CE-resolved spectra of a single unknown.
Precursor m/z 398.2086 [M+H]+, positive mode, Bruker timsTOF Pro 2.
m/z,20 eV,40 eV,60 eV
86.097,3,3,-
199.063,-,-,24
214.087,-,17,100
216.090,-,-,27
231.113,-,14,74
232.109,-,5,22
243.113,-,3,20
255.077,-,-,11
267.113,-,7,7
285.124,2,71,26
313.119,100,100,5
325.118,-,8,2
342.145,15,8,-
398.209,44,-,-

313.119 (C17H17N2O4+) dominates at low energy and 214.087 (C13H12NO2+) at high energy.
Which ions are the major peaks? 342.145 C18H20N3O4+, 313.119 C17H17N2O4+, 285.124 C16H17N2O3+, 255.077 C14H11N2O3+, 243.113 C14H15N2O2+, 231.113 C13H15N2O2+, 216.090 C12H12N2O2+, 214.087 C13H12NO2+. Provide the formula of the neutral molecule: C22H27N3O4. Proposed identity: 1-tert-butyl-N-[6-(3,5-dimethoxyphenyl)pyridin-2-yl]-5-oxopyrrolidine-3-carboxamide. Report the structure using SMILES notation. COc1cc(OC)cc(-c2cccc(NC(=O)C3CC(=O)N(C(C)(C)C)C3)n2)c1.
